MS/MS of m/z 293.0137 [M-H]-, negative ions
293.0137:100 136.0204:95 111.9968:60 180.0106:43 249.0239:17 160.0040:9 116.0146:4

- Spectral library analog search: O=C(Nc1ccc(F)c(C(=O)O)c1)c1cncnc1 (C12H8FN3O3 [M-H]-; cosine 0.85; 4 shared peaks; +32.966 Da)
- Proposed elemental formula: C13H8ClFN2O3
- RDBE: 10
- Functional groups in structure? carboxylic acid, amide, benzene ring, pyridine, aryl fluoride, aryl chloride
- What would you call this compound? 5-(3-chloropyridine-4-amido)-2-fluorobenzoic acid
- Best-matching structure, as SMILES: O=C(O)c1cc(NC(=O)c2ccncc2Cl)ccc1F
- Which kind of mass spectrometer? Bruker timsTOF Pro 2
- Which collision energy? 20 eV
- Collision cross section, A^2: 161.0
